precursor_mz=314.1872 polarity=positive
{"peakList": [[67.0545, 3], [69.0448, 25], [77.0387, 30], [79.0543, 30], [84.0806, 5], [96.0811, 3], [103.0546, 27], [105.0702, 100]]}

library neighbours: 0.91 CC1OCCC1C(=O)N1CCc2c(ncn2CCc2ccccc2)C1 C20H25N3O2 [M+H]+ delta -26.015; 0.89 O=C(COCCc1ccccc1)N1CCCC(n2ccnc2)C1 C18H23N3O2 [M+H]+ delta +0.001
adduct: [M+H]+
formula: C18H23N3O2
fragments: 105.0702 C8H9+, 103.0546 C8H7+, 79.0543 C6H7+, 77.0387 C6H5+, 69.0448 C3H5N2+
smiles: O=C(COCCc1ccccc1)NC1CCCC1n1ccnc1
instrument: Bruker timsTOF Pro 2
collision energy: 60 eV
ccs: 168.7
